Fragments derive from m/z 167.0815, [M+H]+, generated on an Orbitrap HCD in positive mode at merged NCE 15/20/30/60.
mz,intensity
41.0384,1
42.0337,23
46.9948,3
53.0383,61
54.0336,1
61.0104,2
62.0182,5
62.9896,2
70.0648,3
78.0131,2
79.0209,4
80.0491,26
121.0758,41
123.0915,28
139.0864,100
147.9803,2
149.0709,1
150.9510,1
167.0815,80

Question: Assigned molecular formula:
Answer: C8H10N2O2
Question: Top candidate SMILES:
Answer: c1(C)nc(C)c(C(=O)O)nc1C
